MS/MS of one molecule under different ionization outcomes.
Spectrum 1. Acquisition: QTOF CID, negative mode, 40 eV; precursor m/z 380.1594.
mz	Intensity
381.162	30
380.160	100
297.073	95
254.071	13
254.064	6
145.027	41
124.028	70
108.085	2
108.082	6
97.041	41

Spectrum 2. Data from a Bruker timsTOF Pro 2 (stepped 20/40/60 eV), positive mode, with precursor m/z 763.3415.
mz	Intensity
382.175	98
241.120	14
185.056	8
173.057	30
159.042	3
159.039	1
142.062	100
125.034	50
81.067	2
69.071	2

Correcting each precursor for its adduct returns 381.1667 from 380.1594 as [M-H]-; 381.1671 from 763.3415 as [2M+H]+.
What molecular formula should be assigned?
C19H22F3N3O2
Key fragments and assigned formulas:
from the [M-H]- precursor, 145.027 C7H4F3-; 124.028 C5H4N2O2-; 108.082 C7H10N-
Which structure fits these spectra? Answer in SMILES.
Oc1cc(C(=O)NC(c2cccc(C(F)(F)F)c2)C2CCCCC2)nn1C
Exam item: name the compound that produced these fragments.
N-{cyclohexyl[3-(trifluoromethyl)phenyl]methyl}-5-hydroxy-1-methyl-1H-pyrazole-3-carboxamide
